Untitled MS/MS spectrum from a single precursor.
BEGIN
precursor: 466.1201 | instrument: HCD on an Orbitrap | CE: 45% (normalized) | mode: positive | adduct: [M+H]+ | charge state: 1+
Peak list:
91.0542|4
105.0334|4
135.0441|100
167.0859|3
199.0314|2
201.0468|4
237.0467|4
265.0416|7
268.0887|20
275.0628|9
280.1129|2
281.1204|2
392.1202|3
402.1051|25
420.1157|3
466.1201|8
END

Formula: C29H20ClNO3
Smiles: O=C(O)c1cccc(CN2C(=O)C(=C(c3ccccc3)c3ccc(Cl)cc3)c3ccccc32)c1
